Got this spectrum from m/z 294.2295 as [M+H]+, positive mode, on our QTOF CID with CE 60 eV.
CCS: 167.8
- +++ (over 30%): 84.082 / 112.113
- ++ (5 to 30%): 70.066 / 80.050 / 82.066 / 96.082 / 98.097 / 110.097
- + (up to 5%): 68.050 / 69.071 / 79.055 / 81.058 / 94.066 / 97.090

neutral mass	293.2216
precursor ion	C15H28N5O+
fragments	112.113 C7H14N+; 98.097 C6H12N+; 96.082 C6H10N+; 84.082 C5H10N+; 82.066 C5H8N+
diagnostic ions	84.082 = tetrahydropyridinium (piperidine type); 70.066 = pyrrolinium (proline/pyrrolidine immonium)
formula	C15H27N5O
rdbe	5
groups	alcohol; tertiary amine; piperidine; pyrrolidine
smiles	CN1CCCC1CCN1CCCC(n2cc(CO)nn2)C1
